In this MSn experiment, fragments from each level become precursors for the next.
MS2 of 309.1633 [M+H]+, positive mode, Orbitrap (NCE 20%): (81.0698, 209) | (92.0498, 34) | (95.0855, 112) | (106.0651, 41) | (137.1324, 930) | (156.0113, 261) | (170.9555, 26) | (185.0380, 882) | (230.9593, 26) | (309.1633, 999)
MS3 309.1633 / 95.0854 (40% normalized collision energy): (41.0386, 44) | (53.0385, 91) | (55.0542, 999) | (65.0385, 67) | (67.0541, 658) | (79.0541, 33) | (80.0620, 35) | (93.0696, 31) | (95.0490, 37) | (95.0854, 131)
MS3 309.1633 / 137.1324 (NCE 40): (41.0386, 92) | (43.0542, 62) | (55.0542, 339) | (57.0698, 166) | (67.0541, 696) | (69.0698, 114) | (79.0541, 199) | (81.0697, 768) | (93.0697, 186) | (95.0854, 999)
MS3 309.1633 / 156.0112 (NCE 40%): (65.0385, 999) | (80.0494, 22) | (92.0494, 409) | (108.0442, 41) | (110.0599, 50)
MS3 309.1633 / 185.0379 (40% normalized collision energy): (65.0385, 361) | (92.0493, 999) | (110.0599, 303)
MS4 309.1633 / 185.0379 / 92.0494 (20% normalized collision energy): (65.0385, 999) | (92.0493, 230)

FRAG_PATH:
C16H25N2O2S+, minus C9H14N2O2S gives C7H11+
C16H25N2O2S+, minus C6H8N2O2S gives C10H17+
C16H25N2O2S+, minus C10H19N gives C6H6NO2S+
C16H25N2O2S+, minus C9H16 gives C7H9N2O2S+, minus CH3NO2S gives C6H6N+
Q: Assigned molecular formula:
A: C16H24N2O2S
Q: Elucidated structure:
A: CC1(C)CC2CC(C)(CN2S(=O)(=O)c2cccc(N)c2)C1
